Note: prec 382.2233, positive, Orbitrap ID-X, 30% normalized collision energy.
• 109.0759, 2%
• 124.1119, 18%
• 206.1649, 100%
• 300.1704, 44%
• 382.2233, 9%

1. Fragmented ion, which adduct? [M+H]+
2. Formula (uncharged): C21H27N5O2
3. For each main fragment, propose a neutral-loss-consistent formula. 300.1704 C17H22N3O2+; 206.1649 C12H20N3+; 124.1119 C8H14N+
4. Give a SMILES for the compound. COc1ccc2c(=O)n(CC3CCN(CCn4cc(C)cn4)CC3)cnc2c1
